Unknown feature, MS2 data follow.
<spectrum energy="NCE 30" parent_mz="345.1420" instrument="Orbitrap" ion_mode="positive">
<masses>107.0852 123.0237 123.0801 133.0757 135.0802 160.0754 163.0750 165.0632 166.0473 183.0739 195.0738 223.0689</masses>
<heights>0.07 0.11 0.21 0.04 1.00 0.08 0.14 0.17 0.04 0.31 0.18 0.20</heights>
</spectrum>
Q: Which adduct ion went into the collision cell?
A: [M+H]+
Q: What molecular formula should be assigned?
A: C16H19F3N2O3
Q: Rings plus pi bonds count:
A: 7
Q: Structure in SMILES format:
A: CCC1=NN(C(=O)COc2cc(C)cc(C)c2)C(O)(C(F)(F)F)C1
